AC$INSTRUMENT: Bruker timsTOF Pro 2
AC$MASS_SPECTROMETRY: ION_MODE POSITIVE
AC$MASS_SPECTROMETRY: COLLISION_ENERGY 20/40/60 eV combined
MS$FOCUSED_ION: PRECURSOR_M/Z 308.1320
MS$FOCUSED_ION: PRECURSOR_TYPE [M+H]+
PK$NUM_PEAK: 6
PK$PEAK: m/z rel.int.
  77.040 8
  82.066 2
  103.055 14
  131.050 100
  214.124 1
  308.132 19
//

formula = C16H21NO3S
smiles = O=S(=O)(CC)C1CCN(Cc2coc3ccccc23)CC1
